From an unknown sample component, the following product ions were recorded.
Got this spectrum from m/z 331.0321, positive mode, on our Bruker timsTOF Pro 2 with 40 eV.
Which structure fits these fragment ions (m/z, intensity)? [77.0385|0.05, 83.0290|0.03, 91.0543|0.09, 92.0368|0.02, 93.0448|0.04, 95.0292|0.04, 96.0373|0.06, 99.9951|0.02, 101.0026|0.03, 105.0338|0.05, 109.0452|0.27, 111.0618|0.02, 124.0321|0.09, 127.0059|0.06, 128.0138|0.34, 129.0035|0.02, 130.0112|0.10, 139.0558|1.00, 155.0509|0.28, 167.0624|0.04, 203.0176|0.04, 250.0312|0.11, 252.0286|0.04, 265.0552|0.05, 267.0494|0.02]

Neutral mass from [M+H]+: 331.0321 - 1.0073 = 330.0248 Da.
Candidate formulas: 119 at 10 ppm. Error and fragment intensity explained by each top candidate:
C8H9F3N4O5S +0.8 ppm, 99%
C11H6ClF3N6O +1.4 ppm, 100%
C13H12ClFN2O3S +2.1 ppm, 100%
C11H11FN4O3S2 -2.5 ppm, 100%
C12H12FN2O4PS +2.7 ppm, 100%
Coverage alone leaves C13H12ClFN2O3S and C11H6ClF3N6O tied. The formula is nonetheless C13H12ClFN2O3S (+2.1 ppm, RDBE 8).
Working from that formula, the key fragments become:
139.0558 C8H8FO+, loss of C5H5ClN2O2S
127.0059 C5H4ClN2+, loss of C8H9FO3S
109.0452 C7H6F+, loss of C6H7ClN2O3S; fluorobenzyl
105.0338 C7H5O+, loss of C6H8ClFN2O2S
96.0373 C6H5F+, loss of C7H8ClN2O3S
91.0543 C7H7+, loss of C6H6ClFN2O3S
77.0385 C6H5+, loss of C7H8ClFN2O3S; phenyl
Solution: N-(3-chloropyridin-2-yl)-3-fluoro-4-methoxy-2-methylbenzene-1-sulfonamide (C13H12ClFN2O3S), SMILES COc1ccc(S(=O)(=O)Nc2ncccc2Cl)c(C)c1F.
